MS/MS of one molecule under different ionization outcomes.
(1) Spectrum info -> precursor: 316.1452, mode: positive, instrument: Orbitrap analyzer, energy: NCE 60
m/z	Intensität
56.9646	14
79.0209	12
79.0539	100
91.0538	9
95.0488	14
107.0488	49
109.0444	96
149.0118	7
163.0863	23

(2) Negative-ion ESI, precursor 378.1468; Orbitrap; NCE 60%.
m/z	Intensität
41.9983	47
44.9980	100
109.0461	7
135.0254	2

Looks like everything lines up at 333.1485 from 316.1452 as [M+H-H2O]+; 333.1486 from 378.1468 as [M+HCOO]- neutral.
1. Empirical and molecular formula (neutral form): C17H20FN3O3
2. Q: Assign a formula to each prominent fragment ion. from the [M+HCOO]- precursor, 109.0461 C7H6F-; 41.9983 CNO-
3. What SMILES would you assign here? n1oc(C2CC(O)C(CNC(=O)Cc3ccc(F)cc3)C2)nc1C
